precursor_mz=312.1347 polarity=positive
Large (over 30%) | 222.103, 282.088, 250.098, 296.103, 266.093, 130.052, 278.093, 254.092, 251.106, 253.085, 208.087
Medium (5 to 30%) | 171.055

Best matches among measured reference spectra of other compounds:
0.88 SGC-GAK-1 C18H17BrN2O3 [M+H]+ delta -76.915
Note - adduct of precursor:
[M+H]+
Formulas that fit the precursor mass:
C10H23ClN5O2P (-1.2 ppm), C17H17N3O3 (+1.4 ppm), C14H21ClF3NO (+3.4 ppm); 18 CHNOPSFCl formulas within 5 ppm
Chemical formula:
C17H17N3O3
Propose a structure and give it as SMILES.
COc1cc(Nc2ncnc3ccccc23)cc(OC)c1OC
Known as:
3,4,5-trimethoxy-N-[(4E)-quinazolin-4(1H)-ylidene]aniline
MS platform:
Orbitrap ID-X
Energy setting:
NCE 60%
